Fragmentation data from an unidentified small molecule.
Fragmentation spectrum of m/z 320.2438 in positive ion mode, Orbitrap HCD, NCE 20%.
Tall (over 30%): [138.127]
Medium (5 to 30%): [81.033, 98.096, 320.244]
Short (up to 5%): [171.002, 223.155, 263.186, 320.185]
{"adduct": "[M+H]+", "formula": "C17H29N5O", "smiles": "CC1(C)CC(=NNC(=O)c2cc(C(C)(C)C)[nH]n2)CC(C)(C)N1"}
